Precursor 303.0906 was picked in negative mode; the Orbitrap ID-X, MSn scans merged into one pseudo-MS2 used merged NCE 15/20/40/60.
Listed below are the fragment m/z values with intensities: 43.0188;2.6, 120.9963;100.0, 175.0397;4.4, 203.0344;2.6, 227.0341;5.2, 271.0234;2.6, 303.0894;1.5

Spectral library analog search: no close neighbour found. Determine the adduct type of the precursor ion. [M-H]-. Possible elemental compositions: C13H20O6S (-0.6 ppm), C11H14F2N4O4 (-1.4 ppm), C10H12N10S (+3.8 ppm); 24 CHNOPSFCl formulas within 5 ppm. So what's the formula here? C13H20O6S. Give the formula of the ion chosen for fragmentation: C13H19O6S-. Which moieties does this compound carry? carboxylic acid, lactone, ketone, alcohol, thioether. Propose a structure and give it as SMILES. C1CC(=O)OC(C)CCC(=O)CC1SCC(O)C(=O)O.
